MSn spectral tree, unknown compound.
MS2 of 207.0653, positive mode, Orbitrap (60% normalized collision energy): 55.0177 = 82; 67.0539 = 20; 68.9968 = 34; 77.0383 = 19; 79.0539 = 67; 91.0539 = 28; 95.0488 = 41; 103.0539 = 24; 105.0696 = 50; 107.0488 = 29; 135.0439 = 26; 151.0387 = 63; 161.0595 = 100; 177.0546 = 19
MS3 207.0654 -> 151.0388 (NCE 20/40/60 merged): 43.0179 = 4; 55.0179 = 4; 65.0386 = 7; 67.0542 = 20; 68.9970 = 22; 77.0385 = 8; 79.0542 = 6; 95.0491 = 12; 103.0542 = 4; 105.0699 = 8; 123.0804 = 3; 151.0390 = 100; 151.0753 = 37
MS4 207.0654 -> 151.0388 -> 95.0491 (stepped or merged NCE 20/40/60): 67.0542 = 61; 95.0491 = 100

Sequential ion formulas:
C11H11O4+ -(C3H4O)-> C8H7O3+ -(C2O2)-> C6H7O+
Adduct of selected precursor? [M+H]+. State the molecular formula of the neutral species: C11H10O4. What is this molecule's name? 7-Hydroxy-3-(hydroxymethyl)-5-methylisochromen-1-one. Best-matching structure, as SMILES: C(O)c1cc2c(C)cc(O)cc2c(=O)o1.
